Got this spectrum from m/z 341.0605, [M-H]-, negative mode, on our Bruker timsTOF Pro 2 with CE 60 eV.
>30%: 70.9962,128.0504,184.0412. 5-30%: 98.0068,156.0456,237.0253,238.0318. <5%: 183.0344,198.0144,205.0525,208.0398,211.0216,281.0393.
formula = C17H14N2O4S
smiles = Cc1ncsc1C(=O)Nc1ccc(OCC(=O)O)c2ccccc12
